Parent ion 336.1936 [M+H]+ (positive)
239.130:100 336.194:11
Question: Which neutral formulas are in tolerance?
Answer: C18H21N7 (+1.4 ppm), C17H31ClFNS (+4.0 ppm), C14H29N3O4S (-4.6 ppm), C12H25F4N3O3 (+9.3 ppm); 29 CHNOPSFCl formulas within 10 ppm
Question: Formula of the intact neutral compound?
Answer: C18H21N7
Question: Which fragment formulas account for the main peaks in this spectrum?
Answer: 239.130 C14H15N4+
Question: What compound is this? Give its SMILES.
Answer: CCc1nncn1CCNc1nc(-c2cccnc2)nc2c1CCC2
Question: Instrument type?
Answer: Bruker timsTOF Pro 2
Question: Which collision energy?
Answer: 20 eV
Question: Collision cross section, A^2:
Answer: 176.3
